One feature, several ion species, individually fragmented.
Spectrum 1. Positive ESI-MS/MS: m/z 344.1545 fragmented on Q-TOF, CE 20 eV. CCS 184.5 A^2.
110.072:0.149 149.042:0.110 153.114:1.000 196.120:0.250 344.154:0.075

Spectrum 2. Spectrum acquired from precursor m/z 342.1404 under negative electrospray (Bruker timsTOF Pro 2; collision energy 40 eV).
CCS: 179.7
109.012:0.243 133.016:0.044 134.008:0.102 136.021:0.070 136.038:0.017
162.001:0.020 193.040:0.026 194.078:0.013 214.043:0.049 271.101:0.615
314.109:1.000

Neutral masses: 343.1472 from 344.1545 as [M+H]+; 343.1477 from 342.1404 as [M-H]-.
1. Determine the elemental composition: C17H21N5OS
2. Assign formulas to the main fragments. from the [M+H]+ precursor, 196.120 C8H14N5O+; 153.114 C7H13N4+; 149.042 C9H9S+; 110.072 C5H8N3+
3. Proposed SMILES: CN(Cc1nnc2n1CCC2)C(=O)NC1CCSc2ccccc21
